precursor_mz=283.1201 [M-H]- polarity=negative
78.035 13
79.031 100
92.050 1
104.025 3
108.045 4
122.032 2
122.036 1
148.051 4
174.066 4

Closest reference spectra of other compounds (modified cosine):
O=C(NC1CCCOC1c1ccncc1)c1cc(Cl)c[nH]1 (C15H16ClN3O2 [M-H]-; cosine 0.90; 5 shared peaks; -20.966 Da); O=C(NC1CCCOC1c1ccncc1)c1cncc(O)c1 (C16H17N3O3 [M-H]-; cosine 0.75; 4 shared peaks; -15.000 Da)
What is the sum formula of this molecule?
C15H16N4O2
Identify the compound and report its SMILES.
O=C(NC1CCCOC1c1ccncc1)c1ccnnc1
Instrument:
Bruker timsTOF Pro 2
CE:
40 eV
Collision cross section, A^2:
167.2
